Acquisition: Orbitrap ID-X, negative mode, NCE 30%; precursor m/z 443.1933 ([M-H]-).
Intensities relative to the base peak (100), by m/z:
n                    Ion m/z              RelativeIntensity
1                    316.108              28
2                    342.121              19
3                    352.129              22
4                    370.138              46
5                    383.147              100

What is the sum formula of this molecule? C22H28N4O6. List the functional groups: ketone; phenol; alcohol; secondary amine; aniline nitrogen; benzene ring. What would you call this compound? mitoxantrone. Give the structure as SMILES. O=C1c2c(O)ccc(O)c2C(=O)c2c(NCCNCCO)ccc(NCCNCCO)c21.
